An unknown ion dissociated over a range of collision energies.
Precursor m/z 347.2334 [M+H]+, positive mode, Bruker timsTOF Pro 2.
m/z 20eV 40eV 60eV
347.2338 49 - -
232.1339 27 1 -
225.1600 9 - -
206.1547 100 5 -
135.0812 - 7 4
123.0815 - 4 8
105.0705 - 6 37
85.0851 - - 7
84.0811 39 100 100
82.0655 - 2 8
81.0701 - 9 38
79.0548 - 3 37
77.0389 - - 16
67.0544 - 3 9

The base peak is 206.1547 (C13H20NO+) when the collision energy is low and 84.0811 (C5H10N+) when it is high.
1. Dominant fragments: 232.1339 C14H18NO2+, 206.1547 C13H20NO+, 105.0705 C8H9+, 84.0811 C5H10N+, 81.0701 C6H9+, 79.0548 C6H7+, 77.0389 C6H5+
2. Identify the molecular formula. C20H30N2O3
3. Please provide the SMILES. Cc1ccc(C)c(OC2CCN(C(=O)NC3CCC(O)CC3)CC2)c1
